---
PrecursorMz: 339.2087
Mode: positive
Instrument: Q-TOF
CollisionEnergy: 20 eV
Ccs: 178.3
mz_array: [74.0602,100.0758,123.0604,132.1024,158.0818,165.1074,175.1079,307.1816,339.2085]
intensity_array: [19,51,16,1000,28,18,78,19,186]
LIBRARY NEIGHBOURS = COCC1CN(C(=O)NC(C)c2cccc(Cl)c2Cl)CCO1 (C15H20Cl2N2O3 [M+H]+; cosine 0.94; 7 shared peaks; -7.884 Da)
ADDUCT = [M+H]+
FORMULA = C18H27FN2O3
FRAGMENTS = 175.1079 C7H15N2O3+; 132.1024 C6H14NO2+; 100.0758 C5H10NO+
DIAGNOSTIC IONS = 100.0758 = methylene-morpholinium
SMILES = C(=O)(NC(c1cccc(F)c1)C(C)(C)C)N1CCOC(COC)C1
